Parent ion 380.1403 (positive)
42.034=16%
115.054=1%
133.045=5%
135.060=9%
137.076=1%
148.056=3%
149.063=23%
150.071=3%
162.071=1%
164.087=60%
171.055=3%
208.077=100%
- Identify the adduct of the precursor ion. [M+H]+
- Monoisotopic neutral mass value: 379.1332
- Possible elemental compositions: C12H28F2N3O2PS2 (+0.4 ppm), C21H18FN3O3 (-0.5 ppm), C17H22F4NO2P (+1.6 ppm), C12H27ClFN3O5S (-3.6 ppm); 59 CHNOPSFCl formulas within 5 ppm
- Determine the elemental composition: C21H18FN3O3
- Give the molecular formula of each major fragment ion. 208.077 C11H11FNO2+, 164.087 C10H11FN+, 149.063 C9H8FN+
- Annotation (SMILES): COC(=O)N1CCc2ccc(F)cc2C1C(=O)Nc1cccc2cccnc12
- Instrument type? Orbitrap ID-X
- CE: NCE 60%
